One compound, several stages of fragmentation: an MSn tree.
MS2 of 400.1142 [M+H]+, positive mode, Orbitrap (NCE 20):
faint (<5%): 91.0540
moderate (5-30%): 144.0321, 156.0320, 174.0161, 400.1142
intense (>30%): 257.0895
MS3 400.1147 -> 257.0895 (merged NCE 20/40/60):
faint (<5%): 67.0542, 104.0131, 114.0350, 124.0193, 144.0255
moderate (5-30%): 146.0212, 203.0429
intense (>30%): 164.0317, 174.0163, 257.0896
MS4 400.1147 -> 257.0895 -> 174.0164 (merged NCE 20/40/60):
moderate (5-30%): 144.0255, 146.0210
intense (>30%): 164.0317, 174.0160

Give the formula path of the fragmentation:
C17H18ClF3N5O+ -(C5H6ClN3)-> C12H12F3N2O+ -(C5H9N)-> C7H3F3NO+
- What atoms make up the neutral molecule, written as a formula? C17H17ClF3N5O
- Structure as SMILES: C(=O)(c1ccc(C(F)(F)F)nc1)N1CCC(N(C)c2ncc(Cl)cn2)CC1
